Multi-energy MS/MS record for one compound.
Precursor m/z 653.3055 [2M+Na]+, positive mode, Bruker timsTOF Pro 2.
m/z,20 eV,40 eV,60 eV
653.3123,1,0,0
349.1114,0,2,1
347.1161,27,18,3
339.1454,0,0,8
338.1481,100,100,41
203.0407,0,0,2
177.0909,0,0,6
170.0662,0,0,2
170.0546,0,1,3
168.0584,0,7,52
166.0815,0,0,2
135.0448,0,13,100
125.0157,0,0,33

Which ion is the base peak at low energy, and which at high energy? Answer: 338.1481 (C17H21N3NaO3+) and 135.0448 (C8H7O2+), respectively.
{"fragments": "338.1481 C17H21N3NaO3+; 135.0448 C8H7O2+", "formula": "C17H21N3O3", "smiles": "n1cc(C(=O)NC(C)c2ccc3c(c2)OCCCO3)c(C)n1C", "name": "N-[1-(3,4-dihydro-2H-1,5-benzodioxepin-7-yl)ethyl]-1,5-dimethyl-1H-pyrazole-4-carboxamide"}
